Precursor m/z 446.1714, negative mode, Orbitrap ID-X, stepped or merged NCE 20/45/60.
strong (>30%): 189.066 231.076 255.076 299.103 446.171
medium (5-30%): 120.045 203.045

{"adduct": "[M-H]-", "formula": "C25H25N3O5", "smiles": "CCOC(=O)c1ccc(N2CCN(C(=O)c3ccccc3)CC2)c(NC(=O)c2ccco2)c1"}
